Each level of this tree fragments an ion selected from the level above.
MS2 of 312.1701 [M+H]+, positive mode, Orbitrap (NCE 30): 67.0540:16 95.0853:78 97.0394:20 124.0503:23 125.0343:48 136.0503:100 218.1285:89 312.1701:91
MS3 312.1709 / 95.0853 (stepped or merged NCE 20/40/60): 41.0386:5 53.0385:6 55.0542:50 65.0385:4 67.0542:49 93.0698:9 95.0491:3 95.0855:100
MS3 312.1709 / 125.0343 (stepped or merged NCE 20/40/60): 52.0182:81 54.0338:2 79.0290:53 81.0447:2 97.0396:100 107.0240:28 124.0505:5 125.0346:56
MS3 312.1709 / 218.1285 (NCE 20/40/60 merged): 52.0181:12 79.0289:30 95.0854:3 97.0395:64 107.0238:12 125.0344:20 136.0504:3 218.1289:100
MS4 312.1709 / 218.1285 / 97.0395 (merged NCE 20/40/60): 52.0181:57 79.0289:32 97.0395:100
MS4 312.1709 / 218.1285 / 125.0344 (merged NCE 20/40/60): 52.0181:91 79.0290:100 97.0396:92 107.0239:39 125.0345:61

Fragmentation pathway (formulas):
C18H22N3O2+, minus C11H11N3O2 gives C7H11+
C18H22N3O2+, minus C6H6O gives C12H16N3O+
Q: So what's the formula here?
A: C18H21N3O2
Q: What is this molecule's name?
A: 2-[4-(2-PHENOXYETHYL)PIPERIDINE-1-CARBONYL]PYRAZINE
Q: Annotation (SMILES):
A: N1(C(=O)c2cnccn2)CCC(CCOc2ccccc2)CC1
